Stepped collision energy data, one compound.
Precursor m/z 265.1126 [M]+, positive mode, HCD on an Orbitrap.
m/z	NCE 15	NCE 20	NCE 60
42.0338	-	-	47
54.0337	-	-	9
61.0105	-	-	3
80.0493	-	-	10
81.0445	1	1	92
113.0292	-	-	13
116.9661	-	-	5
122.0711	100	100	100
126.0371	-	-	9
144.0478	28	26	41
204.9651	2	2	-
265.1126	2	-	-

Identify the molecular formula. C12H17N4OS+. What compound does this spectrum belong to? thiamine. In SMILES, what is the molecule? Cc1ncc(C[n+]2csc(CCO)c2C)c(N)n1.
